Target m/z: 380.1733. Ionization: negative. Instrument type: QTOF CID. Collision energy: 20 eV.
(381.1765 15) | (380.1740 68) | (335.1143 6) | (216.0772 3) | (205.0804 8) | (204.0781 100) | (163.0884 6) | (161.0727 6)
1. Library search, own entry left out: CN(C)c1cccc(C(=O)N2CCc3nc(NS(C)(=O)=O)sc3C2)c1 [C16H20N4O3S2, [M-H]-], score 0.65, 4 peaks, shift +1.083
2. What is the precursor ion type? [M-H]-
3. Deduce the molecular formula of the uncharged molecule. C20H23N5O3
4. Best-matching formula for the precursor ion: C20H22N5O3-
5. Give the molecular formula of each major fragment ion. 335.1143 C18H15N4O3-; 204.0781 C10H10N3O2-; 163.0884 C9H11N2O-; 161.0727 C9H9N2O-
6. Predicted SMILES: C1(C(=O)Nc2cc(C(=O)NCc3ccc(NC(=O)N(C)C)cc3)ccn2)CC1
